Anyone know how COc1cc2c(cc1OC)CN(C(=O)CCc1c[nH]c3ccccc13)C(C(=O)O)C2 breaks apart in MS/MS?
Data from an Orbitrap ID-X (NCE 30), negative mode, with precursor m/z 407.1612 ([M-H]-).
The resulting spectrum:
59.0131 22 C2H3O2-
116.0496 30 C8H6N-
170.0597 122 C11H8NO-
174.0546 24 C10H8NO2-
176.0702 211 C10H10NO2-
191.0572 30 C10H9NO3-
219.0884 42 C12H13NO3-
234.1117 54 C13H16NO3-
236.0909 999 C12H14NO4-
348.1454 31 C21H20N2O3-
363.1692 44 C22H23N2O3-
